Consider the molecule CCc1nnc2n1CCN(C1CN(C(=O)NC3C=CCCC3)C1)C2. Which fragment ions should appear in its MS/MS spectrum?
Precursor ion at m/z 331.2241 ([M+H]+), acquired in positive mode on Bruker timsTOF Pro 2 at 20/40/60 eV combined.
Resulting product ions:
mz | Relative | Ion
79.0543 | 0.05 | C6H7+
81.0449 | 0.03 | C4H5N2+
81.0700 | 0.12 | C6H9+
110.0717 | 0.07 | C5H8N3+
124.0876 | 0.05 | C6H10N3+
136.0878 | 0.11 | C7H10N3+
151.0987 | 0.07 | C7H11N4+
152.1063 | 0.04 | C9H14NO+
153.1137 | 0.06 | C7H13N4+
165.1141 | 0.04 | C8H13N4+
179.1298 | 0.30 | C9H15N4+
208.1561 | 0.07 | C10H18N5+
234.1350 | 0.09 | C11H16N5O+
251.1619 | 1.00 | C11H19N6O+
331.2245 | 0.33 | C17H27N6O+
Collision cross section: 183.4
